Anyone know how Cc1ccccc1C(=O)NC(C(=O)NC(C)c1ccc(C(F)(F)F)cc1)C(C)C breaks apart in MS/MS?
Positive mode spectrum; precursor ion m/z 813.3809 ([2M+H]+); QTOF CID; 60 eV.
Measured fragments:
91.055 (4), 119.049 (100, C8H7O+), 173.059 (2), 190.124 (81), 191.123 (3), 219.117 (3)
Collision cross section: 264.9
